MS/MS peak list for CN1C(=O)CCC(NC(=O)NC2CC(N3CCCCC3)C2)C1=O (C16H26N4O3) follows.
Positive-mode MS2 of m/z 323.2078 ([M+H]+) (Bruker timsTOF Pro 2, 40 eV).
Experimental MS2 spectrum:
strong (>30%): 138.1286 [C9H16N+] 141.0668 [C6H9N2O2+] 292.1668 [C15H22N3O3+] 323.2091 [C16H27N4O3+]
medium (5-30%): 84.0451 [C4H6NO+] 98.0606 [C5H8NO+] 169.0612 [C7H9N2O3+] 207.0770 [C10H11N2O3+]
